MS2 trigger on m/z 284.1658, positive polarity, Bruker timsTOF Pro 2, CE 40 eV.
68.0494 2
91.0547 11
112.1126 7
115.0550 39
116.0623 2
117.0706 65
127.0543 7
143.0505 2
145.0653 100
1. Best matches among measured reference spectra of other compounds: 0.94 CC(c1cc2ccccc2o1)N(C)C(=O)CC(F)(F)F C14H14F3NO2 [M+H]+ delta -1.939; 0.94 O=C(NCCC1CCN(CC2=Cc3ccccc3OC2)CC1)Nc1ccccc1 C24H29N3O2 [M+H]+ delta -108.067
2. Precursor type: [M+H-H2O]+
3. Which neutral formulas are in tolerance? C8H24FN7O2S (-1.8 ppm), C9H25FN5O3P (+3.9 ppm), C18H23NO3 (+4.3 ppm), C15H27NO3S (-6.9 ppm); 17 CHNOPSFCl formulas within 10 ppm
4. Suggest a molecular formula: C18H23NO3
5. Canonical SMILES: CC(C(=O)N(CC(C)(C)O)C1CC1)c1cc2ccccc2o1
